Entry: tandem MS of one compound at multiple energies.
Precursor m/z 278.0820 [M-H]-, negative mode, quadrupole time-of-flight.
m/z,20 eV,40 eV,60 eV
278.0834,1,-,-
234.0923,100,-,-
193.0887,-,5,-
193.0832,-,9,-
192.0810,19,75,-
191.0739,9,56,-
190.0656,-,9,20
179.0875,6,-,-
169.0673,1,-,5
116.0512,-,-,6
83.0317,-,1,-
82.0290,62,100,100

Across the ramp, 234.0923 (C16H12NO-) is the base peak at the low end and 82.0290 (C4H4NO-) at the high end.
fragments: 234.0923 C16H12NO-, 192.0810 C14H10N-, 191.0739 C14H9N-, 190.0656 C14H8N-, 82.0290 C4H4NO-
formula: C17H13NO3
smiles: Cc1onc(-c2ccc(-c3ccccc3)cc2)c1C(=O)O
